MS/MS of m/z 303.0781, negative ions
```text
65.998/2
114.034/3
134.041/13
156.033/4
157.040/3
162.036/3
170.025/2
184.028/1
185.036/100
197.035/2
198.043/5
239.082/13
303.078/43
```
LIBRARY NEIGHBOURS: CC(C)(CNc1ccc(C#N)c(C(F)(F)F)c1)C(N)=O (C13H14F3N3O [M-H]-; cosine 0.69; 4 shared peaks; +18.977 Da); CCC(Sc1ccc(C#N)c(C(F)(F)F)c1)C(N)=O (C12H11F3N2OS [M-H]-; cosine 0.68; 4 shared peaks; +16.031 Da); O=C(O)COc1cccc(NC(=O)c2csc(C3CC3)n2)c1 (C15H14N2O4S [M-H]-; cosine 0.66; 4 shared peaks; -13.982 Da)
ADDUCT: [M-H]-
FORMULA: C15H13FN2O4
FRAGMENTS: 239.082 C14H11N2O2-; 185.036 C10H5N2O2-; 134.041 C8H5FN-
SMILES: O=C(O)C1CCN(C(=O)c2ncoc2-c2ccccc2F)C1
INSTRUMENT: Bruker timsTOF Pro 2
COLLISION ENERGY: stepped 20/40/60 eV
CCS: 177.1
